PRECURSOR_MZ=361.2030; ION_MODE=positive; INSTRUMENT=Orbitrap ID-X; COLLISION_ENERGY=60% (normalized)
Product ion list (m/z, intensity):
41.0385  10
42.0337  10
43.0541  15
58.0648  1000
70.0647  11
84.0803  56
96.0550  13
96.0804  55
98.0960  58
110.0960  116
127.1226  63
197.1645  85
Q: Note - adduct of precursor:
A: [M+H]+
Q: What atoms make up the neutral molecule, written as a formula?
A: C19H25FN4O2
Q: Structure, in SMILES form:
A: CC(C)C(=O)NCC1CCCN(Cc2nc(-c3ccc(F)cc3)no2)C1
